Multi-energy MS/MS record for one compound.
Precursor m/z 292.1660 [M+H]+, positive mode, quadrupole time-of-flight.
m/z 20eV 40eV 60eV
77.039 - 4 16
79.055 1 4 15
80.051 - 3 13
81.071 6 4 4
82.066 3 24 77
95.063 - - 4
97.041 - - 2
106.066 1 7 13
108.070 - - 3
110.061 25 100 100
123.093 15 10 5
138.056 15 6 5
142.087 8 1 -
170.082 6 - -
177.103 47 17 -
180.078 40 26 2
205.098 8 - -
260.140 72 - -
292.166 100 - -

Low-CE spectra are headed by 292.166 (C15H22N3O3+); high-CE spectra are headed by 110.061 (C6H8NO+).
Question: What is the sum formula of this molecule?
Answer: C15H21N3O3
Question: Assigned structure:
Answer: C=C1CC(C)(c2noc(C3CC(=O)N(CCOC)C3)n2)C1
